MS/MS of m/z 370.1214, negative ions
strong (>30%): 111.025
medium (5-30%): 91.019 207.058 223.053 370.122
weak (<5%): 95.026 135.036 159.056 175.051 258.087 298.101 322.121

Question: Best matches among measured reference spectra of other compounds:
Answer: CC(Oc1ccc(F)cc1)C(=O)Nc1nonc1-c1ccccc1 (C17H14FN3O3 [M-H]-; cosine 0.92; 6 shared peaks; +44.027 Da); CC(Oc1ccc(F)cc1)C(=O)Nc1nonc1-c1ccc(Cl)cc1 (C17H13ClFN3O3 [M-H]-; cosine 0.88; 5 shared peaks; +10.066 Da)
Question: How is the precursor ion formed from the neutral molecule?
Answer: [M-H]-
Question: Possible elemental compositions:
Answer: C19H18FN3O4 (+1.5 ppm), C15H25F3NO2PS (-2.4 ppm), C11H22F5N3O3S (-4.1 ppm); 97 CHNOPSFCl formulas within 10 ppm
Question: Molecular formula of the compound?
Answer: C19H18FN3O4
Question: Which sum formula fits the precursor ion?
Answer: C19H17FN3O4-
Question: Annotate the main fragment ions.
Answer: 111.025 C6H4FO-; 91.019 C6H3O-
Question: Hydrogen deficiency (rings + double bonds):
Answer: 12
Question: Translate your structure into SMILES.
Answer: CCOc1ccc(-c2nonc2NC(=O)C(C)Oc2ccccc2F)cc1
Question: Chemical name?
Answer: N-[4-(4-ethoxyphenyl)-1,2,5-oxadiazol-3-yl]-2-(2-fluorophenoxy)propanamide
Question: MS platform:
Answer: Bruker timsTOF Pro 2
Question: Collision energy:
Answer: stepped 20/40/60 eV
Question: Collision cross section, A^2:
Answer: 186.4
